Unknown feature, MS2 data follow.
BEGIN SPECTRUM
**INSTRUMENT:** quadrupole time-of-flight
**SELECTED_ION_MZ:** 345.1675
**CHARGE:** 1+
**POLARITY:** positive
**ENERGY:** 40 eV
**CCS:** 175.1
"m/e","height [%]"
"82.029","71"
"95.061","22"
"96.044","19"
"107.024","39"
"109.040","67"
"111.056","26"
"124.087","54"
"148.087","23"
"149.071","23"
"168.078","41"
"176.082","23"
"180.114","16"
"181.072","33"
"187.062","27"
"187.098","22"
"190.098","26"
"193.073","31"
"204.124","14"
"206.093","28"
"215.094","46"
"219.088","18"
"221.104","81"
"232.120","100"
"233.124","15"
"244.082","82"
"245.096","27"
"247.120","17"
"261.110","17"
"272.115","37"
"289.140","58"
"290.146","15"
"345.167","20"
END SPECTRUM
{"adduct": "[M+H]+", "neutral_mass": "344.1597", "precursor_ion": "C16H21N6O3+", "fragments": "232.120 C11H14N5O+; 221.104 C10H13N4O2+; 82.029 C4H4NO+", "formula": "C16H20N6O3", "rdbe": "10", "groups": "nitrile, piperidine, pyrimidine", "smiles": "CCc1nc(C2CCCN(c3c(C#N)c(=O)n(C)c(=O)n3C)C2)no1"}
